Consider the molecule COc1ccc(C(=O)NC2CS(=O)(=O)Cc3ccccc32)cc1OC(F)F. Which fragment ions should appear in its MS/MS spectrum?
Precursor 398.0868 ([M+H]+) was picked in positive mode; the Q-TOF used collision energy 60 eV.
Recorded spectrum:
75.024 (42), 77.039 (334), 79.055 (30), 91.055 (51), 92.026 (60), 93.034 (38, C6H5O+), 95.030 (456), 95.050 (201), 97.046 (123), 103.018 (30, C7H3O+), 108.022 (53), 110.017 (513), 115.055 (147, C9H7+), 117.070 (180), 123.044 (258, C7H7O2+), 125.060 (39, C7H9O2+), 151.040 (750, C8H7O3+), 158.018 (31, C7H4F2O2+), 173.042 (180), 201.037 (999)
Collision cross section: 190.4
